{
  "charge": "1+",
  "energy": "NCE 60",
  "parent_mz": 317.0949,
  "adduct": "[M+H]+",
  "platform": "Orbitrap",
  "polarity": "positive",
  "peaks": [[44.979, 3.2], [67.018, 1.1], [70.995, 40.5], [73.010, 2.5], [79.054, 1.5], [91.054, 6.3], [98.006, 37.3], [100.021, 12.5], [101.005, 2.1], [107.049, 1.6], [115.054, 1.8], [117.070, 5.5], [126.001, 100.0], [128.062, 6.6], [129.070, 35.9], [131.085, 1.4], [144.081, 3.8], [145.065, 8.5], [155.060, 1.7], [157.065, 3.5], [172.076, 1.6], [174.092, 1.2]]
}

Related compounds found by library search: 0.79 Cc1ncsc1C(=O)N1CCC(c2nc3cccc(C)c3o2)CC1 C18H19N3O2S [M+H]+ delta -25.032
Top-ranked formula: C16H16N2O3S
What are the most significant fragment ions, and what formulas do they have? 145.065 C10H9O+, 129.070 C10H9+, 128.062 C10H8+, 126.001 C5H4NOS+, 117.070 C9H9+, 100.021 C4H6NS+, 98.006 C4H4NS+, 91.054 C7H7+
Fingerprint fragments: 91.054 = benzyl/tropylium
Suggested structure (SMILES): Cc1ncsc1C(=O)N1CC(C(=O)O)C(c2ccccc2)C1
Putative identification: (3S,4R)-1-(4-methyl-1,3-thiazole-5-carbonyl)-4-phenylpyrrolidine-3-carboxylic acid
